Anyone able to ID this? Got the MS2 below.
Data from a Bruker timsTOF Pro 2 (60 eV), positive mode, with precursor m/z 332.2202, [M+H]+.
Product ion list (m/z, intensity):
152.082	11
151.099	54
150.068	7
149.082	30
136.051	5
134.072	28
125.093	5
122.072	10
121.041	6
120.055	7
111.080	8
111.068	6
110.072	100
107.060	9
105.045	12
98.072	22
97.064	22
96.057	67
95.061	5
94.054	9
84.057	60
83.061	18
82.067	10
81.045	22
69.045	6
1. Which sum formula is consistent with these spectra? C16H25N7O
2. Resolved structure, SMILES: Cc1c(NC(=O)C2Cn3c(C)nnc3CN2C)cnn1CC(C)C
